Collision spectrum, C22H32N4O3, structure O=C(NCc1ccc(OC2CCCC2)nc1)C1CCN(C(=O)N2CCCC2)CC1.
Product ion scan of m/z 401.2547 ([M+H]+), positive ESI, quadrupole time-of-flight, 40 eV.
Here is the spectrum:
84.0810 ... 11, 98.0606 ... 42, 108.0451 ... 49, 111.0923 ... 8, 112.0764 ... 100, 127.0873 ... 4, 151.0509 ... 3, 155.0819 ... 17, 209.1286 ... 6, 226.1545 ... 4, 262.1187 ... 4
